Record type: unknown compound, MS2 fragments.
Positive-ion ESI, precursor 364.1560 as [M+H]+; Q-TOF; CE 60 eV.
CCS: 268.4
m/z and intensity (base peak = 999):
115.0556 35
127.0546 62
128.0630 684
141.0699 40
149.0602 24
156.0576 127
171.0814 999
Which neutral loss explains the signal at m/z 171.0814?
C10H11NO3
Suggest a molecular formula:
C22H21NO4
Note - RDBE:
13
Q: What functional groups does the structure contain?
amide, methoxy, benzene ring
Best-matching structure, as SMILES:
c1ccc2c(c1)OC(C)C(C(=O)NCc1ccc3cc(OC)ccc3c1)O2
